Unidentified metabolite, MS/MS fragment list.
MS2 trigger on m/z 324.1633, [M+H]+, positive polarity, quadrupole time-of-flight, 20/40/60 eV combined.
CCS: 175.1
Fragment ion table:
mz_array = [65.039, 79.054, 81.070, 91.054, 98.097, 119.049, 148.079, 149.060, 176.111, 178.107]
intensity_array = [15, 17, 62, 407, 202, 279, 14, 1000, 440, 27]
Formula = C17H25NO3S
Smiles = CCS(=O)C1CCCCC1NC(C)c1ccc2c(c1)OCO2
